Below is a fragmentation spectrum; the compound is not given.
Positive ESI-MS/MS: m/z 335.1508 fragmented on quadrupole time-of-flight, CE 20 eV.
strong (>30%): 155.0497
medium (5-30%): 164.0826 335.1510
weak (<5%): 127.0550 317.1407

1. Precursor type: [M+H]+
2. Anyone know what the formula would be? C19H18N4O2
3. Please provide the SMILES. Cn1cc(N2CCC(NC(=O)c3ccc4ccccc4c3)C2=O)cn1
4. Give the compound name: N-[1-(1-methyl-1H-pyrazol-4-yl)-2-oxopyrrolidin-3-yl]naphthalene-2-carboxamide
